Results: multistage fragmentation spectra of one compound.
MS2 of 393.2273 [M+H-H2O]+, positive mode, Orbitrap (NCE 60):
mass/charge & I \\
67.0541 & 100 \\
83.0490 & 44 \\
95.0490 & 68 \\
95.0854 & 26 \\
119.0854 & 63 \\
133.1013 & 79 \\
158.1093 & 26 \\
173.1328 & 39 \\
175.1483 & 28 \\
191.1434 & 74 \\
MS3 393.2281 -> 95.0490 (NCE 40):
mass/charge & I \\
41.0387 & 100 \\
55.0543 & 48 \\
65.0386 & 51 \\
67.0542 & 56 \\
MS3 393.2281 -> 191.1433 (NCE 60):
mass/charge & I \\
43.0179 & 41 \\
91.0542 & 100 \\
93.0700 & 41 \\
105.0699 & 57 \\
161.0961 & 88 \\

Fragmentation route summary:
C22H33O6+ -(C16H26O5)-> C6H7O+
C22H33O6+ -(C9H14O5)-> C13H19O+
What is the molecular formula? C22H34O7
Write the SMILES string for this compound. C=CC1(C)CC(=O)C2(O)C(C)(O1)C(OC(C)=O)C(O)C1C(C)(C)CCC(O)C12C
Any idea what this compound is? forskolin
Found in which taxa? Plectranthus barbatus
